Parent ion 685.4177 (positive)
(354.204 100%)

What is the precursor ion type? [2M+Na]+. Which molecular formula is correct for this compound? C20H29NO3. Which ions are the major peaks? 354.204 C20H29NNaO3+. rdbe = 7. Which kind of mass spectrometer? Bruker timsTOF Pro 2. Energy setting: 60 eV. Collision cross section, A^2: 269.3.
